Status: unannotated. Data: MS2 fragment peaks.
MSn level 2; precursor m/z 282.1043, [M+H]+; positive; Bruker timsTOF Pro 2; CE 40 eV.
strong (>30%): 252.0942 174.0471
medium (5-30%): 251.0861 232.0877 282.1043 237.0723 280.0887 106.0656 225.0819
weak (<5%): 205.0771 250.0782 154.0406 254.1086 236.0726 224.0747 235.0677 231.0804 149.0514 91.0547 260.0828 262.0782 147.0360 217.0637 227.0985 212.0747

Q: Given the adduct [M+H]+, what is the neutral mass? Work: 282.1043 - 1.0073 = 281.0970 Da.
Against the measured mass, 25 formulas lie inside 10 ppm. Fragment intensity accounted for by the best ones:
C10H20ClN3O2S +1.9 ppm, 90%
C13H13F2N3O2 -2.0 ppm, 91%
C16H12FN3O +2.1 ppm, 98%
C9H20N3O3PS +2.6 ppm, 96%
C8H16FN5O3S +4.4 ppm, 93%
Result: C16H12FN3O explains the most MS/MS signal at +2.1 ppm, RDBE 12.
Product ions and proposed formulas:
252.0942 C15H11FN3+, loss of formaldehyde (CH2O)
251.0861 C15H10FN3+, loss of CH3O
250.0782 C15H9FN3+, loss of CH4O
106.0656 C7H8N+, loss of C9H5FN2O
Solution: N-(1,3-dihydro-2-benzofuran-5-yl)-8-fluoroquinazolin-4-amine (C16H12FN3O), SMILES Fc1cccc2c(Nc3ccc4c(c3)COC4)ncnc12.
